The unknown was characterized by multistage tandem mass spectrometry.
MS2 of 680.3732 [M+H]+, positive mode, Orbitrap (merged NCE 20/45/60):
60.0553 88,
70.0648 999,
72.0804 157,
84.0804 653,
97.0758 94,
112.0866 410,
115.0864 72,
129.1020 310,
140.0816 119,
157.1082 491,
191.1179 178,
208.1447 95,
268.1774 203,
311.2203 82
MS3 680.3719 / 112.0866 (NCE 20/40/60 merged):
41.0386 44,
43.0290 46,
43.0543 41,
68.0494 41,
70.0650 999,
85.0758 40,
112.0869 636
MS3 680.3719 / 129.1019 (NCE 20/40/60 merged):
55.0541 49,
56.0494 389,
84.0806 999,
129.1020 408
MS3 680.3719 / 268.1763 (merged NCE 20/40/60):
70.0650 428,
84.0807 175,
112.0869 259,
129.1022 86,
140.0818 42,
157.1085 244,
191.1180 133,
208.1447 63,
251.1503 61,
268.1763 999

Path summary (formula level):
C30H50N9O9+, minus C25H40N6O9 gives C5H10N3+
C30H50N9O9+, minus C24H37N7O8 gives C6H13N2O+
C30H50N9O9+, minus C18H28N4O7 gives C12H22N5O2+
1. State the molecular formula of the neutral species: C30H49N9O9
2. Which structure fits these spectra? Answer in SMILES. CC(C)C(NC(=O)C(CC(=O)O)NC(=O)C(CCCCN)NC(=O)C(N)CCCN=C(N)N)C(=O)NC(Cc1ccc(O)cc1)C(=O)O
3. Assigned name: Thymopentin
